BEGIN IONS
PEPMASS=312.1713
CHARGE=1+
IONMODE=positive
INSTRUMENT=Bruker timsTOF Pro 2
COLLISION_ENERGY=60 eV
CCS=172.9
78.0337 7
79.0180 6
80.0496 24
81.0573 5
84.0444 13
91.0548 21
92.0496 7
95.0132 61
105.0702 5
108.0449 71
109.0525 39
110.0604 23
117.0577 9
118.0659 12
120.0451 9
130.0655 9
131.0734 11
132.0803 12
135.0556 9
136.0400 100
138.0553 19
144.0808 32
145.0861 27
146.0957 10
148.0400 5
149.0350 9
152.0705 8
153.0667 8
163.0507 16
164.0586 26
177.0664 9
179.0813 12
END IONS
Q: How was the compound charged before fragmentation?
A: [M+H]+
Q: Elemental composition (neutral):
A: C18H21N3O2
Q: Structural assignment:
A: CC1CN(C)c2ccccc2CN1C(=O)c1ccc(=O)n(C)c1
